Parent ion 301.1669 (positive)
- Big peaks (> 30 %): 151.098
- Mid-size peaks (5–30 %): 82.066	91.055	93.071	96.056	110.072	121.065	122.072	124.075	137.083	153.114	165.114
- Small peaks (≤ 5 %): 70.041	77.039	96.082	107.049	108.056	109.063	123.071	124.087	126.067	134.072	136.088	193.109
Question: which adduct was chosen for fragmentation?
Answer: [M+H]+
Question: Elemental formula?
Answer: C16H20N4O2
Question: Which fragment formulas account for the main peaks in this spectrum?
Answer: 151.098 C7H11N4+; 122.072 C6H8N3+; 96.056 C4H6N3+
Question: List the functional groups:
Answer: amide; benzene ring; piperidine
Question: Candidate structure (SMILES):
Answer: Cc1ccc(OCC(=O)N2CCC(c3nnc[nH]3)CC2)cc1
Question: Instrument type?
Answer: Bruker timsTOF Pro 2
Question: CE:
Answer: 40 eV
